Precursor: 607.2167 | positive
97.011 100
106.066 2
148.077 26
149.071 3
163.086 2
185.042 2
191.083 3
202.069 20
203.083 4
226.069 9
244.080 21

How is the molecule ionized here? [2M+H]+. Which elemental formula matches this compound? C15H17N3O2S. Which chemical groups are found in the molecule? amide, urea, benzene ring, thiophene. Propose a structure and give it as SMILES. CC(=O)Nc1cccc(CNC(=O)NCc2cccs2)c1. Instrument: Bruker timsTOF Pro 2. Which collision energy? 60 eV. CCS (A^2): 231.8.
